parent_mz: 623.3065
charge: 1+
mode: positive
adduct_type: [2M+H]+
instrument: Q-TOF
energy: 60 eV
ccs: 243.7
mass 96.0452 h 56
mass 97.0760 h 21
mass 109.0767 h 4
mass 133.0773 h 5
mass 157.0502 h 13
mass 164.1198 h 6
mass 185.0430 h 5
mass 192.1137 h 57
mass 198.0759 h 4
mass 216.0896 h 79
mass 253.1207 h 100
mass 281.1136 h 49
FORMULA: C15H17N7O
GROUPS: lactam, nitrile, pyrazole
SMILES: Cc1c(C2C(Nc3ccc(C#N)nn3)CC(=O)N2C)cnn1C
